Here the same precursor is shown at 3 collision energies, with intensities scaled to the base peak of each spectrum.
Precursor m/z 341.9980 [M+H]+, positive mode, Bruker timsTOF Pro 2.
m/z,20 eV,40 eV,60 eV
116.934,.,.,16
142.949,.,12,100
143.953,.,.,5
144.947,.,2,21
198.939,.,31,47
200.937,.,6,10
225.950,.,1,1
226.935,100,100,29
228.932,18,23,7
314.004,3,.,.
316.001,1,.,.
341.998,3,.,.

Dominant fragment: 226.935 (C8H4BrO3+) at low energy, 142.949 (C5H4Br+) at high energy.
- Write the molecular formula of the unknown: C13H12BrNO5
- Please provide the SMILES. CC1(NC(=O)c2cc(Br)c3c(c2)OCO3)CCOC1=O
- Name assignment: 7-bromo-N-(3-methyl-2-oxooxolan-3-yl)-1,3-dioxaindane-5-carboxamide
